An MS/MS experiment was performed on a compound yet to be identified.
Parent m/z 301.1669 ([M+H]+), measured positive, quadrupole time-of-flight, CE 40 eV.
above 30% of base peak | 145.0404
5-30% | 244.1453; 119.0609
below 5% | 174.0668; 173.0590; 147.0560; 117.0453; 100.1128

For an [M+H]+ ion, the uncharged species has mass 301.1669 - 1.0073 = 300.1596 Da.
10 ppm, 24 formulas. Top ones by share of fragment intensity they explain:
C16H20N4O2 +3.3 ppm, 100%
C8H24N6O4S +5.5 ppm, 19%
C11H20F4N4O +7.7 ppm, 18%
C9H17FN10O +8.5 ppm, 31%
The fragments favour C16H20N4O2 (+3.3 ppm; RDBE 9).
How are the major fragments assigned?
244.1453 C14H18N3O+, loss of C2H3NO
147.0560 C8H7N2O+, loss of C8H14N2O
145.0404 C8H5N2O+, loss of C8H16N2O
119.0609 C7H7N2+, loss of C9H14N2O2
117.0453 C7H5N2+, loss of C9H16N2O2
The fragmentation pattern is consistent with c1[nH]c2ncccc2c1C(=O)NC1C(=O)NCC1(CC)CC, formula C16H20N4O2.
